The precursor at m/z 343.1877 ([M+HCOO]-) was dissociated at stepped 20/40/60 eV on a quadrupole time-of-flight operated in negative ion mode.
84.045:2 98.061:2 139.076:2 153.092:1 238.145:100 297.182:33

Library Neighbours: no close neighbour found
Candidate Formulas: C15H26N2O4 (+0.8 ppm), C18H25F3 (-4.5 ppm), C13H25F3N2O2 (+9.0 ppm); 17 CHNOPSFCl formulas within 10 ppm
Formula: C15H26N2O4
Fragments: 297.182 C15H25N2O4-, 238.145 C13H20NO3-
Smiles: NC(=O)CC1(O)CCCN(C(=O)CCC2CCOCC2)C1
